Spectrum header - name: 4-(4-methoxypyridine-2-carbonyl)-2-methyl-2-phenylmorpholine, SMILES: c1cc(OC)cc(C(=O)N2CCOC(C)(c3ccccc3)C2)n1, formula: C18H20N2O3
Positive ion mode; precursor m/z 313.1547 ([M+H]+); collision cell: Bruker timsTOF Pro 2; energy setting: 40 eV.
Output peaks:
medium (5-30%):
179.0818 [C9H11N2O2+] 136.0395 [C7H6NO2+] 135.0556 [C7H7N2O+] 128.0622 [C10H8+] 117.0702 [C9H9+] 115.0545 [C9H7+] 91.0546 [C7H7+]
large (30-100%):
108.0447 [C6H6NO+]
